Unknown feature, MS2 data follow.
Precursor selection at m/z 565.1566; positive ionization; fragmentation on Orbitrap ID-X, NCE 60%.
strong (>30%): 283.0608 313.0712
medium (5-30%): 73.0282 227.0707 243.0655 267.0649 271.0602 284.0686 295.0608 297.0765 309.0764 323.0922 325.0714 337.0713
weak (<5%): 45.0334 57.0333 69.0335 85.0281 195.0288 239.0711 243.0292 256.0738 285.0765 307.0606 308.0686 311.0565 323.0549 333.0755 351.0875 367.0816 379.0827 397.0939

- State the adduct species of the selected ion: [M+H]+
- What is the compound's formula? C26H28O14
- Structure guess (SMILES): O=c1c(-c2ccc(O)cc2)coc2c(C3OC(CO)C(O)C(OC4OCC(O)C(O)C4O)C3O)c(O)cc(O)c12
